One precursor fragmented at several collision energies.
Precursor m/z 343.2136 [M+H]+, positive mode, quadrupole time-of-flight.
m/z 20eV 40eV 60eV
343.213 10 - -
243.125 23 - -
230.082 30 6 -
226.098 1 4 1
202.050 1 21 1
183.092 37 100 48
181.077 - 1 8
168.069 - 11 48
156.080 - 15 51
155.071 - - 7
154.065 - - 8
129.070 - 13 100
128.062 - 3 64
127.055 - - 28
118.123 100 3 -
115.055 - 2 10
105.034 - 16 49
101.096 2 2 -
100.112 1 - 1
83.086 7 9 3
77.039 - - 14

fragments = 243.125 C13H15N4O+, 183.092 C12H11N2+, 168.069 C11H8N2+, 118.123 C6H16NO+, 77.039 C6H5+
formula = C19H26N4O2
smiles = CCCC(C)(CO)NC(=O)NC(C)c1ccc(-c2cncnc2)cc1
